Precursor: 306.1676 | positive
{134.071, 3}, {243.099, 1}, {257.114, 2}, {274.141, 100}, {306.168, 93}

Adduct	[M+H]+
Candidate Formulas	C13H19N7O2 (+1.0 ppm), C13H27N3OS2 (+2.5 ppm), C10H23ClF3N5 (+3.0 ppm), C12H23F4NO3 (-3.5 ppm), C18H21F2NO (+3.9 ppm); 10 CHNOPSFCl formulas within 5 ppm
Formula	C13H19N7O2
Fragments	274.141 C12H16N7O+
Neutral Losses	CH4O (methanol) to 274.141
Rdbe	8
Smiles	COCc1nc2n(n1)CC(NC(=O)Nc1cnn(C)c1)CC2
Instrument	Orbitrap ID-X
Collision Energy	NCE 15%
